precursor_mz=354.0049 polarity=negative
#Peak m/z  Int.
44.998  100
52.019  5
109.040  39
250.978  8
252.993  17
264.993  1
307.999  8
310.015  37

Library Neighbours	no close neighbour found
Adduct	[M+HCOO]-
Candidate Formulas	C6H10F3N3O4S2 (+0.7 ppm), C10H5FN5O4P (+1.2 ppm), C13H9Cl2N3O2 (-1.6 ppm), C7H9ClF4N3O2P (+3.2 ppm), C14H4ClN5O2 (+4.4 ppm); 34 CHNOPSFCl formulas within 5 ppm
Formula	C13H9Cl2N3O2
Smiles	c1(Cl)cc(Cn2cc(C#N)c(=O)n(C)c2=O)ccc1Cl
Instrument	Orbitrap ID-X
Collision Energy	NCE 20
